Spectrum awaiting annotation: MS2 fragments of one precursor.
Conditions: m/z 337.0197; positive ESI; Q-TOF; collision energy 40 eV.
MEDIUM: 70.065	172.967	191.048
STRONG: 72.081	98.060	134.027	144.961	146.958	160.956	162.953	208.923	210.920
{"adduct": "[M+H]+", "neutral_mass": "336.0102", "precursor_ion": "C12H15Cl2N2O3S+", "fragments": "208.923 C6H3Cl2O2S+; 144.961 C6H3Cl2+; 72.081 C4H10N+", "diagnostic_ions": "70.065 = pyrrolinium (proline/pyrrolidine immonium)", "formula": "C12H14Cl2N2O3S", "rdbe": "6", "groups": "amide, sulfonamide, benzene ring, pyrrolidine, aryl chloride", "smiles": "O=C(CNS(=O)(=O)c1c(Cl)cccc1Cl)N1CCCC1"}
